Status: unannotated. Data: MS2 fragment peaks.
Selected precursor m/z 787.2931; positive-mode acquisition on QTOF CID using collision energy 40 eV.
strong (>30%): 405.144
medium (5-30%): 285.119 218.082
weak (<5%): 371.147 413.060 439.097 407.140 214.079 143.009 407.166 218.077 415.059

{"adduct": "[2M+Na]+", "fragments": "218.082 C12H12NO3+", "formula": "C21H22N2O5", "smiles": "N1(C(=O)c2ccccc2O)CCCC1C(=O)Nc1ccc2c(c1)OCCCO2", "name": "N-(3,4-dihydro-2H-1,5-benzodioxepin-7-yl)-1-(2-hydroxybenzoyl)pyrrolidine-2-carboxamide"}
